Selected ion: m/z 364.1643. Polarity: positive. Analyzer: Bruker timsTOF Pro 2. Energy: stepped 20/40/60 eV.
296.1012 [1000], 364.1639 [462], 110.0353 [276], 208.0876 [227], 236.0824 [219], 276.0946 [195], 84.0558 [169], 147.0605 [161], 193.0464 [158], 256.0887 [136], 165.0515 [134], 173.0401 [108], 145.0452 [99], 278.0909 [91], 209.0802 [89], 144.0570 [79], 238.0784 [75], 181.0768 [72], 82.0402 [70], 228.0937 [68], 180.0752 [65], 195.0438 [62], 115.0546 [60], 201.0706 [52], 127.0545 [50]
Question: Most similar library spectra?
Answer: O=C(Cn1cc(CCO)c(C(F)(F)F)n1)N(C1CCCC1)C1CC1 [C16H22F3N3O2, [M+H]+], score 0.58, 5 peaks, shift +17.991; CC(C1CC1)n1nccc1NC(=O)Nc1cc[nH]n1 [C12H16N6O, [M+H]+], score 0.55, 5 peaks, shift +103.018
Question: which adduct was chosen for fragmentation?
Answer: [M+H]+
Question: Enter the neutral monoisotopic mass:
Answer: 363.1558
Question: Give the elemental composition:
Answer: C19H20F3N3O
Question: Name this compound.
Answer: N-(1-cyclopentyl-1H-pyrazol-5-yl)-2-[2-(trifluoromethyl)phenyl]cyclopropane-1-carboxamide
Question: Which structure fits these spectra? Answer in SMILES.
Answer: C1CCC(n2nccc2NC(=O)C2CC2c2ccccc2C(F)(F)F)C1
